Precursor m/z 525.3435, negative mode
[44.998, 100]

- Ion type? [M+HCOO]-
- What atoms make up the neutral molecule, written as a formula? C28H48O6
- 2D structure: CC(C)C(C)C(O)C(O)C(C)C1CCC2C3COC(=O)C4CC(O)C(O)CC4(C)C3CCC12C
- Isolated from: Vicia faba, Catharanthus roseus, among others
- MS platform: Orbitrap ID-X
- Which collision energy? NCE 60
